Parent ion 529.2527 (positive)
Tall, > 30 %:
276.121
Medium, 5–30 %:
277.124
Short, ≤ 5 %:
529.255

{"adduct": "[2M+Na]+", "neutral_mass": "253.1314", "formula": "C13H19NO4", "instrument": "Bruker timsTOF Pro 2", "collision_energy": "stepped 20/40/60 eV", "ccs": "213.3"}
